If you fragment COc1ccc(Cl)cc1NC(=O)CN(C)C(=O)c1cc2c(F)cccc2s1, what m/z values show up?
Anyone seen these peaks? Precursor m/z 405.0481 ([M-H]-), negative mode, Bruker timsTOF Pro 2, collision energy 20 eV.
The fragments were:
minor | 140.999 156.022 [C7H7ClNO-] 167.986 [C7H3ClNO2-] 207.016 225.044 [C10H10ClN2O2-]
intermediate | 238.015 248.019 [C12H7FNO2S-]
dominant | 151.003 [C8H4FS-] 222.040 [C11H9FNOS-] 253.039 [C11H10ClN2O3-] 405.049 [C19H15ClFN2O3S-]
CCS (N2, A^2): 193.2
